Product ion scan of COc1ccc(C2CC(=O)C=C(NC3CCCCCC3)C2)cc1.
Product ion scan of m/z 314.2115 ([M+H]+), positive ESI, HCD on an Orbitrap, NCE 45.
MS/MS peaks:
{55.0539/11% C4H7+; 84.0440/9% C4H6NO+; 110.0599/12% C6H8NO+; 159.0797/4% C11H11O+; 161.0596/15% C10H9O2+; 173.0959/4% C12H13O+; 183.0805/6% C13H11O+; 201.0909/15% C13H13O2+; 204.1494/12%; 218.1177/100% C13H16NO2+; 314.2120/26% C20H28NO2+}
